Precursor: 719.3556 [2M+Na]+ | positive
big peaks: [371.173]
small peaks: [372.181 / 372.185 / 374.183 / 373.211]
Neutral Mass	348.1849
Formula	C19H25FN2O3
Precursor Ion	C38H50F2N4NaO6+
Instrument	Bruker timsTOF Pro 2
Collision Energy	60 eV
Ccs	248.8
